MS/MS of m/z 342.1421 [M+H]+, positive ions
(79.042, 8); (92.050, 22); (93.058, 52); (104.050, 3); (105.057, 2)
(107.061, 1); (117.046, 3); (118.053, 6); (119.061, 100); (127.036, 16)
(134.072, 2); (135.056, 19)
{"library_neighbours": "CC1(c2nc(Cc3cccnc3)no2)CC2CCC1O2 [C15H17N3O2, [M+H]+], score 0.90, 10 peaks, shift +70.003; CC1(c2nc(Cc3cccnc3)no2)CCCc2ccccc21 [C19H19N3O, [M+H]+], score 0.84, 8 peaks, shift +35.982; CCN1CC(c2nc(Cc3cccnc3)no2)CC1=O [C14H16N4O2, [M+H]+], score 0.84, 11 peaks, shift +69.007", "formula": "C19H17F2N3O", "fragments": "135.056 C7H7N2O+; 127.036 C7H5F2+", "groups": "benzene ring; pyridine; aryl fluoride", "name": "3-({5-[1-(3,5-difluorophenyl)cyclopentyl]-1,2,4-oxadiazol-3-yl}methyl)pyridine", "smiles": "Fc1cc(F)cc(C2(c3nc(Cc4cccnc4)no3)CCCC2)c1", "instrument": "Bruker timsTOF Pro 2", "collision_energy": "60 eV", "ccs": "182.2"}
